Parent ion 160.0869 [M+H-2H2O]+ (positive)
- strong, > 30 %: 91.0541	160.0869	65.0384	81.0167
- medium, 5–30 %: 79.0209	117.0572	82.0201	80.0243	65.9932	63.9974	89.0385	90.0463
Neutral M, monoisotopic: 195.1008. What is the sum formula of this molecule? C9H13N3O2. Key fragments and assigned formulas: 80.0243 C3H2N3+. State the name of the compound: 1-cyclohexyl-1H-1,2,3-triazole-4-carboxylic acid. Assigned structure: O=C(O)c1cn(C2CCCCC2)nn1. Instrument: Orbitrap ID-X, MSn scans merged into one pseudo-MS2. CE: NCE 20/40/45/60 merged.
